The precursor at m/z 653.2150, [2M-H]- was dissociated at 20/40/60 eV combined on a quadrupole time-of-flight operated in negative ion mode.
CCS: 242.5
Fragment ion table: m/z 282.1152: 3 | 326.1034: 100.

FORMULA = C18H17NO5
SMILES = O=C(O)C1CN(C(=O)c2ccc(Oc3ccccc3)cc2)CCO1
